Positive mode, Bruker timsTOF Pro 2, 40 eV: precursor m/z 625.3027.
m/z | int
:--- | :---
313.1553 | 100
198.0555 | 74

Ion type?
[2M+H]+
Which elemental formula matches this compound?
C18H20N2O3
What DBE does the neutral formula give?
10
Proposed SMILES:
C1C(OCC)CCN1C(=O)c1ccc(Oc2cccnc2)cc1
What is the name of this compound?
3-{4-[(3S)-3-ethoxypyrrolidine-1-carbonyl]phenoxy}pyridine
